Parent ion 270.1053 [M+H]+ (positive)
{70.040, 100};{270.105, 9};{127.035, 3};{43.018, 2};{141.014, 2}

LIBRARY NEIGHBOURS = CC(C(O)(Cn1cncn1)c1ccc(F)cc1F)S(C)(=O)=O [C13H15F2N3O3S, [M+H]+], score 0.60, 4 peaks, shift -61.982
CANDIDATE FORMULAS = C13H17FNO2P (-0.3 ppm), C12H13F2N3O2 (+1.6 ppm), C10H18F2NO3P (-4.5 ppm), C7H14ClF2N7 (+4.8 ppm); 9 CHNOPSFCl formulas within 5 ppm
FORMULA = C12H13F2N3O2
FRAGMENTS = 70.040 C2H4N3+
GROUPS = alcohol; benzene ring; aryl fluoride
SMILES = CC(O)C(O)(Cn1cncn1)c1ccc(F)cc1F
INSTRUMENT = Orbitrap ID-X
COLLISION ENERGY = NCE 30%
